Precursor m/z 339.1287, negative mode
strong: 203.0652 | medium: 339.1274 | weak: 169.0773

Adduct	[M-H]-
Neutral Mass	340.1358
Formula	C18H20N4OS
Rdbe	11
Smiles	Cc1ccc(-c2cnc(NC(=O)NCCn3cccc3)s2)c(C)c1
Instrument	Bruker timsTOF Pro 2
Collision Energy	stepped 20/40/60 eV
Ccs	214.8
